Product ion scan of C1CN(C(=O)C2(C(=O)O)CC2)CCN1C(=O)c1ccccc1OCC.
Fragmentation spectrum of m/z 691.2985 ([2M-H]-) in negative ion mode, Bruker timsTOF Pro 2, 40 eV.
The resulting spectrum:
345.145 (39, C18H21N2O5-), 301.156 (100, C17H21N2O3-), 273.124 (56, C15H17N2O3-), 190.087 (4, C11H12NO2-), 110.061 (7, C6H8NO-)
Ion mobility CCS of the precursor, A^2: 251.5
